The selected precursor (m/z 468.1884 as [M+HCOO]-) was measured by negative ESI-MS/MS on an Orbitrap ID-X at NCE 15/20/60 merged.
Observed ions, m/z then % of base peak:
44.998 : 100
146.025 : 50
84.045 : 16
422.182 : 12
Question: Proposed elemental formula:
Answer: C22H25N5O4
Question: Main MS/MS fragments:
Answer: 422.182 C22H24N5O4-, 146.025 C8H4NO2-, 84.045 C4H6NO-
Question: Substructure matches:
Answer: amide, lactam, imide, benzene ring, imidazole
Question: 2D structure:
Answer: C(CC(=O)NCC1CC(=O)N(C)C1c1nccn1C)CN1C(=O)c2ccccc2C1=O
